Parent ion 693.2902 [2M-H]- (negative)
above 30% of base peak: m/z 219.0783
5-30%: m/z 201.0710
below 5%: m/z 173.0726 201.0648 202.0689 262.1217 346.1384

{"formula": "C17H21N3O5", "fragments": "219.0783 C11H11N2O3-", "groups": "carboxylic acid; amide; lactam; pyridine; morpholine", "smiles": "O=C(C1CC(=O)N(Cc2ccccn2)C1)N1CCOC(CC(=O)O)C1", "instrument": "Bruker timsTOF Pro 2", "collision_energy": "60 eV", "ccs": "251.3"}
